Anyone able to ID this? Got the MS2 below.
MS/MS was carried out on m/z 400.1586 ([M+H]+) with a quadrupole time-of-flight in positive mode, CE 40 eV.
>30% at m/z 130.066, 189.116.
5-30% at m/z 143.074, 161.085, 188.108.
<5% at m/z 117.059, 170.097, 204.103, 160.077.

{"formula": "C22H25NO4S", "smiles": "CC1(C)Cc2cccc(S(=O)(=O)N3CC4(CCOCC4)c4ccccc43)c2O1"}
